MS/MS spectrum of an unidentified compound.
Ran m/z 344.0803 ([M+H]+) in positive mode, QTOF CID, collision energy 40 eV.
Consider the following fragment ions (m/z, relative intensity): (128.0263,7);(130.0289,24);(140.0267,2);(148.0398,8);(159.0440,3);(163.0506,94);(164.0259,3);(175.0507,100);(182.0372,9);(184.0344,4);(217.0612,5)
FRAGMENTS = 182.0372 C9H9ClNO+, 175.0507 C9H7N2O2+, 163.0506 C8H7N2O2+, 130.0289 C8H4NO+, 128.0263 C6H7ClN+
FORMULA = C17H14ClN3O3
SMILES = O=C(CCn1[nH]c(=O)c2ccccc2c1=O)Nc1cccc(Cl)c1
